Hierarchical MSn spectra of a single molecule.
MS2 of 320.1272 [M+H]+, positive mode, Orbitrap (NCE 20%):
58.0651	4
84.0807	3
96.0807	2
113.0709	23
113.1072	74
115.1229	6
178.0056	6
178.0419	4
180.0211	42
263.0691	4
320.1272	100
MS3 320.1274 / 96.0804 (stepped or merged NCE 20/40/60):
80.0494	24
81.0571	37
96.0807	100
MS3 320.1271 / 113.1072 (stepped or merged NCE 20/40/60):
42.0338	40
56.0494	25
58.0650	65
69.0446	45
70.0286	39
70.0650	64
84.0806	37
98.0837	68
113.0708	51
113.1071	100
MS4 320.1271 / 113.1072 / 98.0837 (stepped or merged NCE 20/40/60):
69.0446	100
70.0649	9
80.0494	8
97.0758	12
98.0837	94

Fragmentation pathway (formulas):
C15H19ClN5O+, minus C9H9ClN4O gives C6H10N+
C15H19ClN5O+, minus C9H6ClN3O gives C6H13N2+, minus CH3 gives C5H10N2+
Question: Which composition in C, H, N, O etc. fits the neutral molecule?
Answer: C15H18ClN5O
Question: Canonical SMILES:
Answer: CN1CCCN(C(=O)c2cn(-c3cccc(Cl)c3)nn2)CC1
